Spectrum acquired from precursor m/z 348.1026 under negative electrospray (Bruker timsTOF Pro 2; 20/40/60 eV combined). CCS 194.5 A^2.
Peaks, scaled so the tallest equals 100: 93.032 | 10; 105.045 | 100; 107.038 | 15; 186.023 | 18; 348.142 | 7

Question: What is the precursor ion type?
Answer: [M-H]-
Question: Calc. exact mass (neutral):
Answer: 349.1096
Question: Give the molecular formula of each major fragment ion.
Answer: 186.023 C7H8NO3S-, 107.038 C6H5NO-, 105.045 C6H5N2-
Question: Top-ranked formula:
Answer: C16H19N3O4S
Question: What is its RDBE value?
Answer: 9
Question: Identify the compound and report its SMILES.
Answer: COc1ccc(S(=O)(=O)N2CC(NC(=O)c3cc[nH]c3C)C2)cc1
